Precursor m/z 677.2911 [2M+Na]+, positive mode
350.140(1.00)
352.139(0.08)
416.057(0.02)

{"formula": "C16H25NO4S", "fragments": "350.140 C16H25NNaO4S+", "instrument": "Bruker timsTOF Pro 2", "collision_energy": "stepped 20/40/60 eV", "ccs": "268.3"}
